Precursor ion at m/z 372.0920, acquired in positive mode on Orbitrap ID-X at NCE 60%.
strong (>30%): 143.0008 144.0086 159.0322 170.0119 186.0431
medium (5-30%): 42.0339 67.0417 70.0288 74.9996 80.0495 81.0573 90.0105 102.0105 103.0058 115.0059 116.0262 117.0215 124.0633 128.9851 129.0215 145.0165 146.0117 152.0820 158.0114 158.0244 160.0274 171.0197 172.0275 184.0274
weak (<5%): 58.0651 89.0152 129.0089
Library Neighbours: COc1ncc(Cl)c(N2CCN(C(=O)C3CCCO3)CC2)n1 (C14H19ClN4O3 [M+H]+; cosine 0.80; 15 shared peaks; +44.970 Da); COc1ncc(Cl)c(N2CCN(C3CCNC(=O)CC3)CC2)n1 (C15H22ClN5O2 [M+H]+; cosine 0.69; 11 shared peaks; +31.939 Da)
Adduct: [M+H]+
Formula: C16H16ClF2N3O3
Rdbe: 9
Smiles: C1COC(c2ccc(OC(F)F)cc2)CN1c1nc(OC)ncc1Cl
